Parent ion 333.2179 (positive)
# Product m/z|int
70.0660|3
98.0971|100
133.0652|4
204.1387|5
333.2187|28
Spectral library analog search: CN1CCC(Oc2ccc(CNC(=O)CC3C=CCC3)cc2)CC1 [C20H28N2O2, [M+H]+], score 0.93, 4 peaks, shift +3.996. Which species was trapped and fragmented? [M+H]+. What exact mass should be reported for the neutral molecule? 332.2100. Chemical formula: C19H28N2O3. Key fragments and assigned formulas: 204.1387 C13H18NO+, 133.0652 C9H9O+, 98.0971 C6H12N+. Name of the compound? N-({4-[(1-methylpiperidin-4-yl)oxy]phenyl}methyl)-2-(oxolan-2-yl)acetamide. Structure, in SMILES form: CN1CCC(Oc2ccc(CNC(=O)CC3CCCO3)cc2)CC1. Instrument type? Bruker timsTOF Pro 2. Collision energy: 40 eV. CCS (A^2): 195.5.
